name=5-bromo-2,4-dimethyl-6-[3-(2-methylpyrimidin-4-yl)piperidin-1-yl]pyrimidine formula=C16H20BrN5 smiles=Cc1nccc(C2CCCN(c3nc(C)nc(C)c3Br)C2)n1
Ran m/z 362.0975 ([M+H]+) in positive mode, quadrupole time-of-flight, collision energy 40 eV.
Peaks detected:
strong (>30%): 135.092 [C8H11N2+] 161.108 [C10H13N2+]
medium (5-30%): 120.081 [C8H10N+] 121.076 [C7H9N2+] 146.084 [C9H10N2+] 201.997 [C6H9BrN3+] 362.096 [C16H21BrN5+]
weak (<5%): 132.070 [C8H8N2+] 145.078 147.092 [C9H11N2+] 159.090 [C10H11N2+] 186.986 [C6H8BrN2+] 213.998 [C7H9BrN3+] 228.014 [C8H11BrN3+] 240.015 [C9H11BrN3+] 242.007
CCS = 171.6
